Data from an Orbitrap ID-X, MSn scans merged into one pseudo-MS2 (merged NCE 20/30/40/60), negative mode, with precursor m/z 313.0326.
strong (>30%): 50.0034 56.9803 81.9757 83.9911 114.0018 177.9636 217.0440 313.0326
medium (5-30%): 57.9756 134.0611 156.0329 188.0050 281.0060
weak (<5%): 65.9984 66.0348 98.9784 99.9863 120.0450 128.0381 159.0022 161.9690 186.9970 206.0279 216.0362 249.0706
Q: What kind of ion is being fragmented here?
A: [M-H]-
Q: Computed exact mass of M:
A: 314.0395
Q: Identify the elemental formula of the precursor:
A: C12H13N2O4S2-
Q: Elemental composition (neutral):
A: C12H14N2O4S2
Q: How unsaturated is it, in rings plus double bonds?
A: 7
Q: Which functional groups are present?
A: phenol; methoxy; aniline nitrogen; sulfonamide; benzene ring
Q: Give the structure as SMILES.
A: c1cc(O)cc(N(CC)S(=O)(=O)c2csnc2OC)c1
